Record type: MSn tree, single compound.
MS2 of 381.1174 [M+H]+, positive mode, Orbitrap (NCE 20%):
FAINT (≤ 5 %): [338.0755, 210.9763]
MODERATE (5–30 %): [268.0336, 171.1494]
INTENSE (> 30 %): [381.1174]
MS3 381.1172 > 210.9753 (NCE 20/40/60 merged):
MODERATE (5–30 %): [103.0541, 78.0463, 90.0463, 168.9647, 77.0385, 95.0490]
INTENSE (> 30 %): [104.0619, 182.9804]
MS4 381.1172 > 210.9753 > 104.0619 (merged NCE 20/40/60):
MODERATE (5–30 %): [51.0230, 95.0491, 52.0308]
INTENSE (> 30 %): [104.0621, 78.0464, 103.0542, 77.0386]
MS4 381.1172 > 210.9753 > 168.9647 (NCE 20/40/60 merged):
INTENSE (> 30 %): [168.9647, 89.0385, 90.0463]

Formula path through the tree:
C18H26BrN2O2+ -(C9H18N2O)-> C9H8BrO+ -(CBrO)-> C8H8+
C18H26BrN2O2+ -(C9H18N2O)-> C9H8BrO+ -(C2H2O)-> C7H6Br+
1. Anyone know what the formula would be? C18H25BrN2O2
2. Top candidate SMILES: O=C(CCc1ccccc1Br)N1CCCN(C2CCOC2)CC1
